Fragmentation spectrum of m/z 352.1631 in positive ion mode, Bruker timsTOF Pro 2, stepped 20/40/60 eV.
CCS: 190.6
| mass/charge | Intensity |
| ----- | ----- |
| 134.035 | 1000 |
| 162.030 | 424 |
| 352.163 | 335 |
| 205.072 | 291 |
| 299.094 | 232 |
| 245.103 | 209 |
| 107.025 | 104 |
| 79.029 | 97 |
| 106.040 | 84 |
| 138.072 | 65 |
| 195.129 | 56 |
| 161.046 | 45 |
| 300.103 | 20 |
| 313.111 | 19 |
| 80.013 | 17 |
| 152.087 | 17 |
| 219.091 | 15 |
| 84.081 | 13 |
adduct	[M+Na]+
neutral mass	329.1739
precursor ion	C18H23N3NaO3+
fragments	134.035 C6H4N3O+, 106.040 C5H4N3+
formula	C18H23N3O3
rdbe	9
groups	amide, benzene ring, pyrazole
smiles	Cc1nn(C)c(C)c1C(=O)NC(C)c1ccc2c(c1)OCCCO2
